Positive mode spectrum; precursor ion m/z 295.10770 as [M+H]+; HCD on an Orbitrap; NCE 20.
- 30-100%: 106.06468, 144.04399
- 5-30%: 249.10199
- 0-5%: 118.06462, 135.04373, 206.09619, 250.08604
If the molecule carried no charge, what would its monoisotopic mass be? 294.1004
Can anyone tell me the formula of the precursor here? C17H15N2O3+
Note: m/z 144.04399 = C9H6NO+
Molecular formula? C17H14N2O3
Structural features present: carboxylic acid; amide; benzene ring; indole
Top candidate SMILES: O=C(NC(C(=O)O)c1ccccc1)c1cc2ccccc2[nH]1
